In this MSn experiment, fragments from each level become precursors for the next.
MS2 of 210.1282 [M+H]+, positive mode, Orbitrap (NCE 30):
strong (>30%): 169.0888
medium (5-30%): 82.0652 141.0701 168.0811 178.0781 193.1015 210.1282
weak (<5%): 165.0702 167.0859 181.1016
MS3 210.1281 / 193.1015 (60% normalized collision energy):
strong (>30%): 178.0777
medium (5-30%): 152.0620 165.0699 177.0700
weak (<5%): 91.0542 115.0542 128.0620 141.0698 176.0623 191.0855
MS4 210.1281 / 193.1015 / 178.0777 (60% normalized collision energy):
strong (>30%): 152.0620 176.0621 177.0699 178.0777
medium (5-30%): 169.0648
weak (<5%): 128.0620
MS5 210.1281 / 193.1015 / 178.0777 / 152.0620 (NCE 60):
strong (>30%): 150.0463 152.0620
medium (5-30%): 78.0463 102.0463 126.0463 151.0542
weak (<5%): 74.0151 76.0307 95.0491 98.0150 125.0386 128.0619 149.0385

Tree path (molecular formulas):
C15H16N+, minus H3N gives C15H13+, minus CH3 gives C14H10+, minus C2H2 gives C12H8+
Anyone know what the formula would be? C15H15N
Any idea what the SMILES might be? c1ccc2cc(C34CNCC3C4)ccc2c1
Title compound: Centanafadine
